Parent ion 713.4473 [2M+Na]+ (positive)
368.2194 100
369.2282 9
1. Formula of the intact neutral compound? C17H27N7O
2. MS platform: Bruker timsTOF Pro 2
3. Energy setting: 40 eV
4. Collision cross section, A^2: 280.9
